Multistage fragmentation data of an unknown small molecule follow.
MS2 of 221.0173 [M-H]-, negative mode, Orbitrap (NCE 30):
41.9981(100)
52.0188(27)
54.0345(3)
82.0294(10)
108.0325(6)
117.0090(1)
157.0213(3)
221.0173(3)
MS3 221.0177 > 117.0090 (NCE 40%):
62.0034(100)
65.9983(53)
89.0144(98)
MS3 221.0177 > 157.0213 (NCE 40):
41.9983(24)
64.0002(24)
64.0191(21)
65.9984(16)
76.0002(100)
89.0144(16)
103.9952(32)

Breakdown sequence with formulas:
C7H4F3N2O3- -(CH3F3O2)-> C6HN2O-
C7H4F3N2O3- -(CHFO2)-> C6H3F2N2O-
Chemical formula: C7H5F3N2O3
Proposed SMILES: O=C(O)C1CC1c1nc(C(F)(F)F)no1
